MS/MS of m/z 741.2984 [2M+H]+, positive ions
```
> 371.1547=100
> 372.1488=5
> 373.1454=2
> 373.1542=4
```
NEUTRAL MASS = 370.1463
FORMULA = C19H22N4O2S
INSTRUMENT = Bruker timsTOF Pro 2
COLLISION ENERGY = 20 eV
CCS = 251.0
